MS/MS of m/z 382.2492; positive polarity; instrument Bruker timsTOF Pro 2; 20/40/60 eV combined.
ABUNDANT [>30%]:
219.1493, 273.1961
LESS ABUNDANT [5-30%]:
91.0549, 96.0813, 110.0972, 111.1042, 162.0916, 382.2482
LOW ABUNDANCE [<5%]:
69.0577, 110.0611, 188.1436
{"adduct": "[M+H]+", "formula": "C23H31N3O2", "smiles": "CCN(Cc1ccccc1)C(=O)C(C)N1CCC(Oc2ccncc2C)CC1"}
